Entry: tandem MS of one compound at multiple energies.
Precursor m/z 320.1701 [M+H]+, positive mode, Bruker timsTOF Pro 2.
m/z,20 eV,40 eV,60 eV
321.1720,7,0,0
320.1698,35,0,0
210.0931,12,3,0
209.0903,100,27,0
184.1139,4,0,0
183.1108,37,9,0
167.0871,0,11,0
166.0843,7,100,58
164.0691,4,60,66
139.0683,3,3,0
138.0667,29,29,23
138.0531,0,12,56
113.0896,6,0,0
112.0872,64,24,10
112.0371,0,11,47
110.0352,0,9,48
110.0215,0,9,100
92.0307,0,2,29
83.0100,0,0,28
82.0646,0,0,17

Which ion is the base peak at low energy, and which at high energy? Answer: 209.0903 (C8H12F3N2O+) and 110.0215 (C3H3F3N+), respectively.
formula: C13H20F3N5O
smiles: CCn1cc(NC(=O)NCC2CCN(CC(F)(F)F)C2)cn1
